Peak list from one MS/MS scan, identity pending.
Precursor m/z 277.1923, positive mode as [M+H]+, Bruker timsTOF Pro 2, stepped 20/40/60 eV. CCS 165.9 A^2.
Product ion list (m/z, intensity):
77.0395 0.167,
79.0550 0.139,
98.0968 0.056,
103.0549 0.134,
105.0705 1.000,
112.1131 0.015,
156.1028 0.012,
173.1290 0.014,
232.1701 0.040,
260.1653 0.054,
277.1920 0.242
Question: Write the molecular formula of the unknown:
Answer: C16H24N2O2
Question: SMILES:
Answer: CC1CC(N)CCN1C(=O)COCCc1ccccc1
Question: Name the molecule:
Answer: 1-(4-amino-2-methylpiperidin-1-yl)-2-(2-phenylethoxy)ethan-1-one
